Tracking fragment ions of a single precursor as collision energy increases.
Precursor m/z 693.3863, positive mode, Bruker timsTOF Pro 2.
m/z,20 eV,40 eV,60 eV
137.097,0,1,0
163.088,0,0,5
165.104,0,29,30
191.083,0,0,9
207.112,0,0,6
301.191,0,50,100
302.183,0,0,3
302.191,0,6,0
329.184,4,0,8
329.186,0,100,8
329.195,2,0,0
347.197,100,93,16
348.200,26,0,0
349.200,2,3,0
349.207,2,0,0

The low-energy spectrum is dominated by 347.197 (C19H27N2O4+), the high-energy spectrum by 301.191 (C18H25N2O2+).
1. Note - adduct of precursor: [2M+H]+
2. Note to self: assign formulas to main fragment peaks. 347.197 C19H27N2O4+; 329.186 C19H25N2O3+; 301.191 C18H25N2O2+; 165.104 C9H13N2O+
3. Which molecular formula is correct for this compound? C19H26N2O4
4. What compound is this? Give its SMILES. CC(=O)N(C)c1ccc(NC(=O)CC2(C(=O)O)CCCCCC2)cc1
